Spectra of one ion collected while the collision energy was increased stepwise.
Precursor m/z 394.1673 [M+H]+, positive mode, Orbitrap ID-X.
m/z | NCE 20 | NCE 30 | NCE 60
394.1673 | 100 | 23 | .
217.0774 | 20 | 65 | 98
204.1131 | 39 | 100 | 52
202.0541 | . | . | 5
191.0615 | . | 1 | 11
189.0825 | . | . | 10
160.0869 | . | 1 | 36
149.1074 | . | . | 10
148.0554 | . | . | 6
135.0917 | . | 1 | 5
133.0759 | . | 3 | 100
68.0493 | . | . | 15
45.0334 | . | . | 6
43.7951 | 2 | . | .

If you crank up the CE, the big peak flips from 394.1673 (C21H21FN5O2+) to 133.0759 (C8H9N2+).
- Which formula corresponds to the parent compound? C21H20FN5O2
- Annotation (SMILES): Cc1cc(C(=O)NCCn2nc(-c3ccc(F)cc3)ccc2=O)nc(C2CC2)n1
